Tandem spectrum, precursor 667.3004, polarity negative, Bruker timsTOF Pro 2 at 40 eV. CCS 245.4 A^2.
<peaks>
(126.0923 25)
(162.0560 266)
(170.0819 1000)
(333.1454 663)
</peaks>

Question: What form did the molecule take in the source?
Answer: [2M-H]-
Question: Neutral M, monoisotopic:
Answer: 334.1529
Question: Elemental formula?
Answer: C17H22N2O5
Question: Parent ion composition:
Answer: C34H43N4O10-
Question: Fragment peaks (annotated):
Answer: 333.1454 C17H21N2O5-, 170.0819 C8H12NO3-, 162.0560 C9H8NO2-
Question: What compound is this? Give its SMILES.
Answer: c1cccc2c1OC(C)C(=O)N2CCC(=O)NC(C(=O)O)C(C)C
